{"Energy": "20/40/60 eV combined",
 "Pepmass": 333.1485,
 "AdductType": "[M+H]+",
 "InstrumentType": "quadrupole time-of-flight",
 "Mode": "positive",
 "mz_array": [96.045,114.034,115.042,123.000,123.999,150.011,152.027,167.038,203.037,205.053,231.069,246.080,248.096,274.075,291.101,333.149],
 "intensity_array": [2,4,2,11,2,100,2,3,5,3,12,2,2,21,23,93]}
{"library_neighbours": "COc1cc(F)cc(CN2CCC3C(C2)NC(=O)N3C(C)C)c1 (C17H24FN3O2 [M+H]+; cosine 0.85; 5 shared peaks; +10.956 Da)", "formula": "C17H21ClN4O", "name": "2-{[(3aR,7aS)-2-oxo-1-(propan-2-yl)-octahydro-1H-imidazo[4,5-c]pyridin-5-yl]methyl}-5-chlorobenzonitrile", "smiles": "N1(C(C)C)C(=O)NC2CN(Cc3ccc(Cl)cc3C#N)CCC21"}
